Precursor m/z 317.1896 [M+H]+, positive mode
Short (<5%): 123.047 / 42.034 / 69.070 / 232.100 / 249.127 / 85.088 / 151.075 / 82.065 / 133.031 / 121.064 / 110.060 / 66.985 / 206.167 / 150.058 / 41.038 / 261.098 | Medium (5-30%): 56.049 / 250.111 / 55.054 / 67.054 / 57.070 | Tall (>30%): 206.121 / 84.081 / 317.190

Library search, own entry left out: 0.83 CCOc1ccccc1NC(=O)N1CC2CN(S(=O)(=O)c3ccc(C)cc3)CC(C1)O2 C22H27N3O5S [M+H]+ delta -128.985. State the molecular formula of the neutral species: C15H28N2O3S. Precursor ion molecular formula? C15H29N2O3S+. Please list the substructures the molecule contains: sulfone, urea, piperidine. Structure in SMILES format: CC(C)CS(=O)(=O)C1CCN(C(=O)NC2CCCC2)CC1. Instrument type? Orbitrap ID-X. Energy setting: NCE 20/30/60 merged.
